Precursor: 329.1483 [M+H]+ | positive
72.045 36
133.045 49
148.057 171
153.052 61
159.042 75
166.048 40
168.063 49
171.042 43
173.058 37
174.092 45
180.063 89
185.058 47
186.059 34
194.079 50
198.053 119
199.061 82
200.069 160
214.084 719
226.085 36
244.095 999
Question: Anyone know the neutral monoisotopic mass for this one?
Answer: 328.1399
Question: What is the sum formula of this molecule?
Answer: C16H19F3N2O2
Question: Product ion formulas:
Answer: 244.095 C12H13F3NO+; 214.084 C11H11F3N+; 200.069 C10H9F3N+; 199.061 C10H8F3N+; 198.053 C10H7F3N+
Question: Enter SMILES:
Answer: C=CCNC(=O)CN1CCOC(c2ccccc2C(F)(F)F)C1
Question: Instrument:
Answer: Bruker timsTOF Pro 2
Question: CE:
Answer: 40 eV
Question: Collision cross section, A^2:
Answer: 174.4
